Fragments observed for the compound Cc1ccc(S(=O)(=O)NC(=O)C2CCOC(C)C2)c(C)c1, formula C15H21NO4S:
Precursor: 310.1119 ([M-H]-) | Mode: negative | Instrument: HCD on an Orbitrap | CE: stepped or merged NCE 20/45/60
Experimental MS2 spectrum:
>30%:
310.112 [C15H20NO4S-]
5-30%:
41.998 [CNO-]	121.066	169.033 [C8H9O2S-]	184.043 [C8H10NO2S-]
<5%:
63.962 [O2S-]	105.071 [C8H9-]	292.101 [C15H18NO3S-]
